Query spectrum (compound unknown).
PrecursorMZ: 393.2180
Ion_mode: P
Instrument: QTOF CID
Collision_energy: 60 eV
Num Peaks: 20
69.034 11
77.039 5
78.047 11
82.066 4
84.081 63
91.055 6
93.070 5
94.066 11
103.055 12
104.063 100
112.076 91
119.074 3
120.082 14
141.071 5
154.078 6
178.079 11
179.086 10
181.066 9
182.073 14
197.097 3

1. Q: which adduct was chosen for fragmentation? [M+H]+
2. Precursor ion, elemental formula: C24H29N2O3+
3. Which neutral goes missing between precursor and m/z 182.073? C11H19N2O2
4. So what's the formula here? C24H28N2O3
5. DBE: 12
6. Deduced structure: O=C(NCc1ccc(COc2ccccc2)cc1)C1CCN(C(=O)C2CC2)CC1
